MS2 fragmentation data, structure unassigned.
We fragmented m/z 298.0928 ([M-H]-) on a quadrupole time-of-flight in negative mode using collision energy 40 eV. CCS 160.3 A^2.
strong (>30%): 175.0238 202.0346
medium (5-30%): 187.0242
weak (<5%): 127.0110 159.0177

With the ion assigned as [M-H]-, the free molecule has mass 298.0928 + 1.0073 = 299.1001.
formula_candidates=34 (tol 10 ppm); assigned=C12H12F3N5O; error=+2.3 ppm; rdbe=8
Candidate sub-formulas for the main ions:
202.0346 C6H3F3N5-, loss of C6H8O
187.0242 C6H2F3N4-, loss of C6H9NO
The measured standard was [(1R,4S)-4-{[3-(trifluoromethyl)-[1,2,4]triazolo[4,3-b]pyridazin-6-yl]amino}cyclopent-2-en-1-yl]methanol (C12H12F3N5O), SMILES OCC1C=CC(Nc2ccc3nnc(C(F)(F)F)n3n2)C1.
